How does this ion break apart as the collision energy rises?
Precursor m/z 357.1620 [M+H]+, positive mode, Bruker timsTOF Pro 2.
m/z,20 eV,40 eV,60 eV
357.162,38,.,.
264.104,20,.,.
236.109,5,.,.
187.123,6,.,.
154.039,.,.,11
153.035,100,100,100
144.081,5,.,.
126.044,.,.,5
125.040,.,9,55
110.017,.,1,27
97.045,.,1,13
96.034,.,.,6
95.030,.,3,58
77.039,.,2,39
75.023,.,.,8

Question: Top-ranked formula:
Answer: C20H21FN2O3
Question: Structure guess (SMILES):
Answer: COc1ccc(C(=O)N2CCCC(C(=O)Nc3ccccc3)C2)cc1F
